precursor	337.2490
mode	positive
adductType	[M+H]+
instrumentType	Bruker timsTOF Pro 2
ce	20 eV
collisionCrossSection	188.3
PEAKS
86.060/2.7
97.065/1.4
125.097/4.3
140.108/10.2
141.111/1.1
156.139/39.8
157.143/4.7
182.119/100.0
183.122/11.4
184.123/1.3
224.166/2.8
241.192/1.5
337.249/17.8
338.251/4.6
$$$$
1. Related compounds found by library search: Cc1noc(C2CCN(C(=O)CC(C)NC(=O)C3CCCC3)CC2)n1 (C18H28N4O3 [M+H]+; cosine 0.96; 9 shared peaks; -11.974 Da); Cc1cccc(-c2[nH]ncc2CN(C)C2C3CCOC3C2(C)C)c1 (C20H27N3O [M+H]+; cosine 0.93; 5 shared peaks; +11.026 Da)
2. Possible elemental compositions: C19H32N2O3 (+1.3 ppm), C17H34F2N2S (+1.9 ppm), C17H37O4P (-3.6 ppm), C17H29FN6 (-6.1 ppm), C15H28N8O (+9.3 ppm); 16 CHNOPSFCl formulas within 10 ppm
3. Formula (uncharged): C19H32N2O3
4. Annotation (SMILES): CC(CC(=O)N(C)C1C2CCOC2C1(C)C)NC(=O)C1CCCC1
